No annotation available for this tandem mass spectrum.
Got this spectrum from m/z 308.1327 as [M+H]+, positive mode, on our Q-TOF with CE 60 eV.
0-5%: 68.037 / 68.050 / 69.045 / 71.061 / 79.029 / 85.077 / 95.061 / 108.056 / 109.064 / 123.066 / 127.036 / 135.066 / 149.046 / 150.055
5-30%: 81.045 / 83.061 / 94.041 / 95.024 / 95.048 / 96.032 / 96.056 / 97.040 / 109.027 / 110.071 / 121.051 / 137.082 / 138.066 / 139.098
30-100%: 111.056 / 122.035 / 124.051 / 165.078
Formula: C14H15F2N5O
Smiles: CN(C)c1ncncc1NC(=O)NCc1cc(F)ccc1F
